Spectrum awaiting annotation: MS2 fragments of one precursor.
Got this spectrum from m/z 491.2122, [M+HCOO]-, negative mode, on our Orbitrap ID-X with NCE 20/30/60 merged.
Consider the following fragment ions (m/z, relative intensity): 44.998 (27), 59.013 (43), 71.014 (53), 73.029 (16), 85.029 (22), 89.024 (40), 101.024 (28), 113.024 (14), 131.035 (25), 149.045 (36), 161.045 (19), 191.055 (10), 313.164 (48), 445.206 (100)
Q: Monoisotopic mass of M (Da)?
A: 446.2152
Q: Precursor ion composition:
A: C22H35O12-
Q: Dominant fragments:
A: 445.206 C21H33O10-, 313.164 C16H25O6-, 149.045 C5H9O5-, 101.024 C4H5O3-, 89.024 C3H5O3-, 71.014 C3H3O2-, 59.013 C2H3O2-, 44.998 CHO2-
Q: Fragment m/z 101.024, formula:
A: C4H5O3-
Q: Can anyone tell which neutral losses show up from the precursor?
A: CH2O2 (formic acid from the adduct) to 445.206
Q: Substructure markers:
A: 59.013 = acetate or sugar cross-ring ion
Q: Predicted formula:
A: C21H34O10
Q: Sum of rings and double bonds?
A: 5
Q: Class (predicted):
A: Prenol lipids / Terpene glycosides
Q: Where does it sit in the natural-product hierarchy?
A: Terpenoids; Monoterpenoids; Pinane monoterpenoids
Q: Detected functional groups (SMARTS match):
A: alcohol; glycoside
Q: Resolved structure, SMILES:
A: CC1(C)C2CC=C(COC3OC(COC4OCC(O)C(O)C4O)C(O)C(O)C3O)C1C2
Q: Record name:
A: [(1S,5R)-6,6-Dimethylbicyclo[3.1.1]hept-2-en-2-yl]methyl 6-O-alpha-L-arabinopyranosyl-beta-D-glucopyranoside
Q: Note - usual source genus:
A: Rhodiola
